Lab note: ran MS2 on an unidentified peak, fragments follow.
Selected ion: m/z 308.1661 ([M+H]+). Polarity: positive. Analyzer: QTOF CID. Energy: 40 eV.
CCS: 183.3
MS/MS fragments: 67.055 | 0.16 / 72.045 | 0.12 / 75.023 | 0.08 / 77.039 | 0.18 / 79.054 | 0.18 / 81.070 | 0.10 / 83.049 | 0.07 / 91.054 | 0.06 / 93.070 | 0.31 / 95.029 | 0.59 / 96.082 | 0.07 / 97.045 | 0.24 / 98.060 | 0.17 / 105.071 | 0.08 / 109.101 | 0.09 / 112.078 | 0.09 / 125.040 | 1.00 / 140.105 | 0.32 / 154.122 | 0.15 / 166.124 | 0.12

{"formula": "C17H22FNO3", "smiles": "O=C(COc1cccc(F)c1)N1CC(CC2CCOCC2)C1"}
